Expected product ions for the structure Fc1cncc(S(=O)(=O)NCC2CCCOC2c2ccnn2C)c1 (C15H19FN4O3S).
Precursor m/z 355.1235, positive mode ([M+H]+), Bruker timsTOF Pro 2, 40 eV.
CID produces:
| m/z | rel. int. |
|---|---|
| 76.0190 | 3 |
| 83.0613 | 4 |
| 95.0609 | 16 |
| 96.0250 | 77 |
| 97.0654 | 16 |
| 108.0811 | 3 |
| 109.0797 | 2 |
| 121.0765 | 7 |
| 122.0840 | 3 |
| 133.0770 | 3 |
| 135.0918 | 3 |
| 149.1080 | 8 |
| 159.9867 | 32 |
| 167.1186 | 100 |
| 179.1186 | 7 |
| 189.0136 | 26 |
